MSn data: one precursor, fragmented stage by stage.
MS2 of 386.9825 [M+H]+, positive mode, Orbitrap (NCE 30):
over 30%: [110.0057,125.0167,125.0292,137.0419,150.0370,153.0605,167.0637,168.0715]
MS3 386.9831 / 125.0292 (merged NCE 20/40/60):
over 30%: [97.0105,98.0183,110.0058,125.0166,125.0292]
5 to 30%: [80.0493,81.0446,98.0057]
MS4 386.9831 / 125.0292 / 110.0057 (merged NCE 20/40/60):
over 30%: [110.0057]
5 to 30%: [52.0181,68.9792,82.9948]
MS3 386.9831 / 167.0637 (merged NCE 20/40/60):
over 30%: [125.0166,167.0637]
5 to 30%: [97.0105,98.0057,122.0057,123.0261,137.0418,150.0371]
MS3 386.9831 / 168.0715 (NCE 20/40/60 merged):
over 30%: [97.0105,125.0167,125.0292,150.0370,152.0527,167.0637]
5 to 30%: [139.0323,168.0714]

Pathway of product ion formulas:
C14H16BrN2O2S2+, minus C6H5BrO2S gives C8H11N2S+
C14H16BrN2O2S2+, minus C6H4BrO2S gives C8H12N2S+
formula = C14H15BrN2O2S2
smiles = CC(C)C(=NNS(=O)(=O)c1ccc(Br)cc1)c1cccs1
